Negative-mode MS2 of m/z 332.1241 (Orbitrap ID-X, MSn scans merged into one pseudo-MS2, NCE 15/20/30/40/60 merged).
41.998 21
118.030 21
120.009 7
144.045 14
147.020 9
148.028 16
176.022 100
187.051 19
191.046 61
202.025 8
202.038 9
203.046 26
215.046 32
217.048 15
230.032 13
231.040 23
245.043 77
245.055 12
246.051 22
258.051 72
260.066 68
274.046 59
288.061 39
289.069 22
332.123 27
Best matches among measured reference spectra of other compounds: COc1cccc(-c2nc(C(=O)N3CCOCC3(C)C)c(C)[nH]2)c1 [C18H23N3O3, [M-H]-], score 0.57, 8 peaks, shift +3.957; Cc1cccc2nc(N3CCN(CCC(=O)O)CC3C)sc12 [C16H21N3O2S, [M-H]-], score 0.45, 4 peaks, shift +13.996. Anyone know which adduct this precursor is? [M-H]-. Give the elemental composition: C16H19N3O5. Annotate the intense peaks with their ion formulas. 260.066 C12H10N3O4-, 258.051 C12H8N3O4-, 245.043 C11H7N3O4-, 191.046 C9H7N2O3-, 176.022 C8H4N2O3-. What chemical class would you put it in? Pyrimidines and pyrimidine derivatives. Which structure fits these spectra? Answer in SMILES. COC1=Cc2c(nc3n(c2=O)C(C)C(=O)NC3(O)C(C)C)OC=C1.
